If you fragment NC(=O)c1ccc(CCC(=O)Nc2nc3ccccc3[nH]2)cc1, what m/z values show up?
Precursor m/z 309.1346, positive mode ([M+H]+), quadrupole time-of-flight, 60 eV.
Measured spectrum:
30-100%: 134.072 [C7H8N3+] | 5-30%: 77.039 [C6H5+], 92.050 [C6H6N+], 103.054 [C8H7+], 105.070 [C8H9+], 106.066 [C7H8N+], 107.061, 131.049 [C9H7O+] | 0-5%: 65.039, 79.054 [C6H7+], 80.050, 133.065 [C9H9O+]
